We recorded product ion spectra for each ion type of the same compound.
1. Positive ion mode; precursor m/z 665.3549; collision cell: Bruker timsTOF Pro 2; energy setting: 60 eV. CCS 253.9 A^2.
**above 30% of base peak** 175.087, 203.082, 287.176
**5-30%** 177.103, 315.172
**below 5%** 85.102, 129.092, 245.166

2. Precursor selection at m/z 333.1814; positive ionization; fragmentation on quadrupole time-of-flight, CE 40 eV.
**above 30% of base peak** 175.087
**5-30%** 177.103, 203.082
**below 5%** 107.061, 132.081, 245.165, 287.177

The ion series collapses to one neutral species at 332.1738 from 665.3549 as [2M+H]+; 332.1741 from 333.1814 as [M+H]+.
Question: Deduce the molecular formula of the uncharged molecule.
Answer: C18H24N2O4
Question: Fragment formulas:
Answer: from the [M+H]+ precursor, 287.177 C17H23N2O2+; 245.165 C15H21N2O+; 203.082 C11H11N2O2+; 177.103 C10H13N2O+; 175.087 C10H11N2O+
Question: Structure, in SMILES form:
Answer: CCC(CC)(CC(=O)Nc1ccc(N2CCCC2=O)cc1)C(=O)O
